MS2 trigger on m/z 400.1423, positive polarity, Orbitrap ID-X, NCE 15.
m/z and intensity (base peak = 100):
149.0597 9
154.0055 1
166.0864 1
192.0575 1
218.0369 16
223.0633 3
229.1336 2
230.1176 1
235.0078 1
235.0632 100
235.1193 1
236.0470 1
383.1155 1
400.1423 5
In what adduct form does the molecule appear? [M+H]+. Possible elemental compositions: C21H22ClN3O3 (+0.1 ppm), C15H25F3N3O2PS (-1.7 ppm), C16H22ClF4N3O2 (+3.4 ppm); 65 CHNOPSFCl formulas within 5 ppm. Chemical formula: C21H22ClN3O3. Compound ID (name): 8'-CHLORO-1-(4-ETHOXYBENZOYL)-3',4'-DIHYDRO-1'H-SPIRO[PIPERIDINE-4,2'-QUINAZOLIN]-4'-ONE. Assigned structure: CCOc1ccc(C(=O)N2CCC3(CC2)NC(=O)c2cccc(Cl)c2N3)cc1.
